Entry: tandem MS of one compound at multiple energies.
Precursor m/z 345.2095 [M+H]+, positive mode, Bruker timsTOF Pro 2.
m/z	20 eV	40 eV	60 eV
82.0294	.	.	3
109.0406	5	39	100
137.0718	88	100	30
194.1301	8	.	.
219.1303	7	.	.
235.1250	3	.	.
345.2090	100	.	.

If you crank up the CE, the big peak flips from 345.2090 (C19H26FN4O+) to 109.0406 (C5H5N2O+).
Question: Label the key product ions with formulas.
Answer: 137.0718 C7H9N2O+, 109.0406 C5H5N2O+
Question: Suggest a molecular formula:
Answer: C19H25FN4O
Question: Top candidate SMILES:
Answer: CCn1ncc(C(=O)N2CCCN(Cc3ccc(F)cc3)CC2)c1C
